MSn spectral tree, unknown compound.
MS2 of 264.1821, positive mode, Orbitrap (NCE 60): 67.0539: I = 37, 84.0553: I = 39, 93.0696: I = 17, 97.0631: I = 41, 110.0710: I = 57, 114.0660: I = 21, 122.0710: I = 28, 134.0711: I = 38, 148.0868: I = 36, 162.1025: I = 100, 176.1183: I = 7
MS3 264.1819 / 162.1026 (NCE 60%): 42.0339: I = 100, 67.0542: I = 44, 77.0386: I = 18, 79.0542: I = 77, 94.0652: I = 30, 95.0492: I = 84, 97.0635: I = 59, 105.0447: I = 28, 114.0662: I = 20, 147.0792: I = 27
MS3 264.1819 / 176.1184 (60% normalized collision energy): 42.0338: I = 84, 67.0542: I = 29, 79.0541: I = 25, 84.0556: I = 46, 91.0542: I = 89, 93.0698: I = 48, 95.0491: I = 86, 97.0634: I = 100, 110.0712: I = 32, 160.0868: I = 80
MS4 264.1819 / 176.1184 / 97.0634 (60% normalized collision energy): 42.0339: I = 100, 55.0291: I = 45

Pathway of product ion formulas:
C13H22N5O+, minus C4H10N2O gives C9H12N3+
C13H22N5O+, minus C3H8N2O gives C10H14N3+, minus C6H7 gives C4H7N3+
Q: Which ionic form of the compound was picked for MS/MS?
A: [M+H]+
Q: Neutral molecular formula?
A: C13H21N5O
Q: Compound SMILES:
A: CCNC(=O)N1CC(c2n[nH]c(C)n2)C(C2CC2)C1
